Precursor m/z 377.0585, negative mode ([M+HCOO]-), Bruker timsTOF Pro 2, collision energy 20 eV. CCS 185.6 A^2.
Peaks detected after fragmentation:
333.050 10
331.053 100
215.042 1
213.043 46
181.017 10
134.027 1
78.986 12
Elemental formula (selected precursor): C14H18ClN2O6S-. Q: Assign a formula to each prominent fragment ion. 331.053 C13H16ClN2O4S-, 213.043 C9H10ClN2O2-, 78.986 CH3O2S-. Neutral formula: C13H17ClN2O4S. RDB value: 6. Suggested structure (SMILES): COc1ccc(Cl)cc1CNC(=O)NC1CCS(=O)(=O)C1.
